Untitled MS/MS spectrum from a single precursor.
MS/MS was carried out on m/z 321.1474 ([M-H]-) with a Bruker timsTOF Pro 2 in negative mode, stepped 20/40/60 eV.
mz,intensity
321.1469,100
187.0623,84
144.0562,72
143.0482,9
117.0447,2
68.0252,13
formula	C17H18N6O
smiles	Cn1ncc2c1CCCC2NC(=O)c1ccc(-n2cncn2)cc1
